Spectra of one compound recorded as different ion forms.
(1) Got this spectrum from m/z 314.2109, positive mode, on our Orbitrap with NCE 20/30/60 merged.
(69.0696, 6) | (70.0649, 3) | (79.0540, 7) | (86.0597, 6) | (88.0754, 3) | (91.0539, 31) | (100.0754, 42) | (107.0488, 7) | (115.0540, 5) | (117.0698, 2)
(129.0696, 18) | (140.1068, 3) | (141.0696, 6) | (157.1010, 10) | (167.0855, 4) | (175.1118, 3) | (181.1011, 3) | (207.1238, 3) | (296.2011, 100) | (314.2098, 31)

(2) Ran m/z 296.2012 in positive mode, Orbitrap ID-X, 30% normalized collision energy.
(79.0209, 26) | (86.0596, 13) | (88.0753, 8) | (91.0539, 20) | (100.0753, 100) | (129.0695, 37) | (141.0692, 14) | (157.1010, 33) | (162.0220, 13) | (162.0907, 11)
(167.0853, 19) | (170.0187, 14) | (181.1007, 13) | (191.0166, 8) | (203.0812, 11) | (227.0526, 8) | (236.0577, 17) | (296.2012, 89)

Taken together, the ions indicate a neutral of 313.2036 from 314.2109 as [M+H]+; 313.2045 from 296.2012 as [M+H-H2O]+.
Proposed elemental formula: C20H27NO2
MS2 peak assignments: from the [M+H]+ precursor, 296.2011 C20H26NO+, 157.1010 C12H13+, 129.0696 C10H9+, 100.0754 C5H10NO+, 91.0539 C7H7+
Q: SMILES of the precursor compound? c1cccc(C(O)(CC#CCN2CCOCC2)C2CCCC2)c1
